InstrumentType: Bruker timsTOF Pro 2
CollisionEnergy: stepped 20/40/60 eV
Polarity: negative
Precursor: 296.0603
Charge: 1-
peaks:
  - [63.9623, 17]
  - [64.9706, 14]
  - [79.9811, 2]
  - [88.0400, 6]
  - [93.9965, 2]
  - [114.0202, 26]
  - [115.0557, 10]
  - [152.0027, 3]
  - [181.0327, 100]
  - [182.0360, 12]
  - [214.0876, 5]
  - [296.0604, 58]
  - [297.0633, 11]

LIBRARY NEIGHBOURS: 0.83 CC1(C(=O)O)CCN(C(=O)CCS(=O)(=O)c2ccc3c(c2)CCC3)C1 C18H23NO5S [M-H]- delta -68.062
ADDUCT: [M-H]-
FORMULA: C13H15NO5S
PRECURSOR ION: C13H14NO5S-
FRAGMENTS: 181.0327 C9H9O2S-; 115.0557 C9H7-; 114.0202 C4H4NO3-; 64.9706 HO2S-; 63.9623 O2S-
SMILES: O=C(O)C1(O)CN(S(=O)(=O)C2Cc3ccccc3C2)C1
